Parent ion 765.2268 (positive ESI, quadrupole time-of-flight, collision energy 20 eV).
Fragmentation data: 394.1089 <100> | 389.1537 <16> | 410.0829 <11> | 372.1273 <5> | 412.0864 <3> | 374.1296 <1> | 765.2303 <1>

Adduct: [2M+Na]+
Formula: C20H21NO4S
